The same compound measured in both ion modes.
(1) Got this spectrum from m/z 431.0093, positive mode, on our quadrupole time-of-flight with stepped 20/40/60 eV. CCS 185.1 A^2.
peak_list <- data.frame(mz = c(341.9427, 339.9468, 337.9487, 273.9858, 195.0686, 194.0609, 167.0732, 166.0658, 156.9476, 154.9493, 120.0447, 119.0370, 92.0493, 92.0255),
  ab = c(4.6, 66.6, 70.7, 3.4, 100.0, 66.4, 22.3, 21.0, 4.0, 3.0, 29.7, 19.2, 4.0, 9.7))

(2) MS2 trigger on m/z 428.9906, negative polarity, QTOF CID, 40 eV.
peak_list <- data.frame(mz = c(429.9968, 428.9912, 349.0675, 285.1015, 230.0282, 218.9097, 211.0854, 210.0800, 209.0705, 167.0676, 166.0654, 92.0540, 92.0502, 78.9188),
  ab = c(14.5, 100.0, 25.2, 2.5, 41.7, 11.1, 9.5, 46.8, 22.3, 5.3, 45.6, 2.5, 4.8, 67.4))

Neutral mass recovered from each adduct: 430.0020 from 431.0093 as [M+H]+; 429.9979 from 428.9906 as [M-H]-.
formula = C19H15BrN2O3S
fragments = from the [M-H]- precursor, 230.0282 C12H8NO2S-; 210.0800 C13H10N2O-; 209.0705 C13H9N2O-; 166.0654 C12H8N-; 78.9188 Br-
smiles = O=C(Nc1ccccc1)c1ccccc1NS(=O)(=O)c1ccccc1Br
